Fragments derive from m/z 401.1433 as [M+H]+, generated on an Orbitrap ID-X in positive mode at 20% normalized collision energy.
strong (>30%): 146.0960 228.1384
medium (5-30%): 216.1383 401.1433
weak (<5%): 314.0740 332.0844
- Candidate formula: C22H22ClFN2O2
- Which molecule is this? 2-CHLORO-N-[(1-CYCLOBUTANECARBONYL-1,2,3,4-TETRAHYDROQUINOLIN-6-YL)METHYL]-5-FLUOROBENZAMIDE
- Deduced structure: O=C(NCc1ccc2c(c1)CCCN2C(=O)C1CCC1)c1cc(F)ccc1Cl
